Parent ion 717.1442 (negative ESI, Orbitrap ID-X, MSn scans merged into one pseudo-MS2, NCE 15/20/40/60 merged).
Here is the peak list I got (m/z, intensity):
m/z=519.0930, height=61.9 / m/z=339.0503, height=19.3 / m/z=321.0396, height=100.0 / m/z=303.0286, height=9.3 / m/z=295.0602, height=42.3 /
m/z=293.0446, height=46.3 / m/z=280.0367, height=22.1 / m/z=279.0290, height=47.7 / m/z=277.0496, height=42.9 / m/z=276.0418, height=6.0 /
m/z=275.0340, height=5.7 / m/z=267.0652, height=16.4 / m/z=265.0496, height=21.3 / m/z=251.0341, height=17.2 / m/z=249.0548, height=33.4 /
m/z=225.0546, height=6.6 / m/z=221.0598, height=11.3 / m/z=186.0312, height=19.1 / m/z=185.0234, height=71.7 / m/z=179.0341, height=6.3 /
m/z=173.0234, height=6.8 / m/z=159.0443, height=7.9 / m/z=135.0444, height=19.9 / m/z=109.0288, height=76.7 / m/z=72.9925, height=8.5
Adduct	[M-H]-
Precursor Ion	C36H29O16-
Formula	C36H30O16
Rdbe	22
Class	Phenylpropanoids and polyketides > 2-arylbenzofuran flavonoids
Groups	carboxylic acid; ester; phenol; benzene ring
Smiles	O=C(C=Cc1ccc(O)c2c1C(C(=O)OC(Cc1ccc(O)c(O)c1)C(=O)O)C(c1ccc(O)c(O)c1)O2)OC(Cc1ccc(O)c(O)c1)C(=O)O
Name	Salvianolic acid B
Main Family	Lamiaceae
